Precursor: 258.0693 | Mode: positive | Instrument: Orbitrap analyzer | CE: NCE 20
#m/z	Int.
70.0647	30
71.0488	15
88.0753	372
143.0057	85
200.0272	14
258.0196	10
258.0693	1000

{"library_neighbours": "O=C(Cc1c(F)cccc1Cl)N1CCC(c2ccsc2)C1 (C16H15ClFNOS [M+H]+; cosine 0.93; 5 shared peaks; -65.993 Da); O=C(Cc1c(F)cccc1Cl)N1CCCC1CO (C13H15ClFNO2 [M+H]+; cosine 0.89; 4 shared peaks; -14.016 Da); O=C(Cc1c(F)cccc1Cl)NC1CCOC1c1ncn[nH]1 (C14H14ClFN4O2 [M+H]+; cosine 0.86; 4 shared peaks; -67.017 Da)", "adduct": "[M+H]+", "formula": "C12H13ClFNO2", "fragments": "143.0057 C7H5ClF+, 88.0753 C4H10NO+, 70.0647 C4H8N+", "smiles": "C(C(=O)N1CC(CO)C1)c1c(F)cccc1Cl"}
